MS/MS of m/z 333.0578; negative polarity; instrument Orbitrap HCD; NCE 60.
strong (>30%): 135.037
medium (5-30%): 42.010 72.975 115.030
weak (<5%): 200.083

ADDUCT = [M-H]-
NEUTRAL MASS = 334.0648
FORMULA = C13H11FN6O2S
PRECURSOR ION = C13H10FN6O2S-
RDBE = 11
GROUPS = amide; thioether; benzene ring; aryl fluoride
SMILES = Cc1cc(NC(=O)CSc2nnnn2-c2ccccc2F)no1
